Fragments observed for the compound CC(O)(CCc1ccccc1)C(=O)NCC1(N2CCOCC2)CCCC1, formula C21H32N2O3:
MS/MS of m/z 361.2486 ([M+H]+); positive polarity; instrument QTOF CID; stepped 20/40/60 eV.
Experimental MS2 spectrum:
MAJOR, 30-100% | 274.1813 [C17H24NO2+] / 361.2493 [C21H33N2O3+]
MODERATE, 5-30% | 81.0710 [C6H9+] / 88.0768 [C4H10NO+] / 91.0553 [C7H7+] / 98.0975 [C6H12N+] / 131.0865 [C10H11+]
MINOR, 0-5% | 129.0707 [C10H9+] / 149.0969 [C10H13O+] / 171.1180 / 176.1076 [C11H14NO+] / 256.1705 [C17H22NO+]
